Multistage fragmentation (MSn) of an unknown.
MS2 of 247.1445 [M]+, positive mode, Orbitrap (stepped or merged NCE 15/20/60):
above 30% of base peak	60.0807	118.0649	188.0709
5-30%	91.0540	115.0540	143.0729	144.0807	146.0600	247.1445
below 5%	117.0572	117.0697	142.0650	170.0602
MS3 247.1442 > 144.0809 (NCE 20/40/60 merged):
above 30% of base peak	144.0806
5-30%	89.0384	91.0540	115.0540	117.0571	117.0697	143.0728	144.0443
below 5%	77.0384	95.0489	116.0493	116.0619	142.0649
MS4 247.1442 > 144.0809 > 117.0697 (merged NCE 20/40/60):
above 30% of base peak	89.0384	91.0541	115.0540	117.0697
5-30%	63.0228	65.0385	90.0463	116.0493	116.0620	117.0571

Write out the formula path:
C14H19N2O2+ -(C4H9NO2)-> C10H10N+ -(CHN)-> C9H9+
Which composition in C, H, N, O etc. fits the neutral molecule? C14H19N2O2+. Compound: Hypaphorine. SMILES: c1ccc2c(CC(C(=O)O)[N+](C)(C)C)c[nH]c2c1.
